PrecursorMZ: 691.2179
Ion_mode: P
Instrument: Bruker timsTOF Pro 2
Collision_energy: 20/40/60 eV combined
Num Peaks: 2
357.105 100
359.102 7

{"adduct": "[2M+Na]+", "formula": "C20H18N2OS"}
